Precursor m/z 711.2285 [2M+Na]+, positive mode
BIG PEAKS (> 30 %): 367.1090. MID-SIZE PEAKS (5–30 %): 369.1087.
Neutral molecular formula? C18H20N2O3S
Which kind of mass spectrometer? Bruker timsTOF Pro 2
CE: 40 eV
Collision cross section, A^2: 265.2
